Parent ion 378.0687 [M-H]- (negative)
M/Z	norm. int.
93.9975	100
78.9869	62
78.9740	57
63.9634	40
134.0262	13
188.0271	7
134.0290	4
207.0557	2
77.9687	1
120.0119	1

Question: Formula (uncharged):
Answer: C17H18ClN3O3S
Question: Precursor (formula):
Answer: C17H17ClN3O3S-
Question: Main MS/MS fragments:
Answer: 188.0271 C11H7ClN-; 134.0290 C4H8NO2S-; 93.9975 CH4NO2S-; 78.9869 CH3O2S-; 78.9740 HNO2S-; 63.9634 O2S-
Question: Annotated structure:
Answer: CS(=O)(=O)NC1CCN(C(=O)c2cncc(-c3ccc(Cl)cc3)c2)C1
Question: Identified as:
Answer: N-{1-[5-(4-chlorophenyl)pyridine-3-carbonyl]pyrrolidin-3-yl}methanesulfonamide
Question: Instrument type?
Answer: Bruker timsTOF Pro 2
Question: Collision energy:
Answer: 60 eV
Question: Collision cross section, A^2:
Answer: 185.5
